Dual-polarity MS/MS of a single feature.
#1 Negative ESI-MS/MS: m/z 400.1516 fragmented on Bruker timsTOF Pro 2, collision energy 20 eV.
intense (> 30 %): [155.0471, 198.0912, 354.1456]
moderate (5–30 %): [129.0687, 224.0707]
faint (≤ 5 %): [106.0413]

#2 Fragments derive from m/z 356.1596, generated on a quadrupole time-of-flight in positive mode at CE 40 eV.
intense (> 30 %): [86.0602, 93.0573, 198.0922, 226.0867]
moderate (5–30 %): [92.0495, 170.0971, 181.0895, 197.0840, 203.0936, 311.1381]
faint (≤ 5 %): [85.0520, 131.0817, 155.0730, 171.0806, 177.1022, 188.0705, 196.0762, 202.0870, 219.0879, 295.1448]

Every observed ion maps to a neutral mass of 355.1534 from 400.1516 as [M+HCOO]-, 355.1523 from 356.1596 as [M+H]+.
Q: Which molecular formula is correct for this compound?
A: C19H21N3O4
Q: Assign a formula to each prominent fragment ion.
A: from the [M+HCOO]- precursor, 354.1456 C19H20N3O4-, 224.0707 C14H10NO2-, 198.0912 C13H12NO-, 155.0471 C6H7N2O3-, 129.0687 C5H9N2O2-
Q: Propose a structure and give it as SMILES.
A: NC(=O)C1COCCN1C(=O)Cc1cccc(OCc2cccnc2)c1
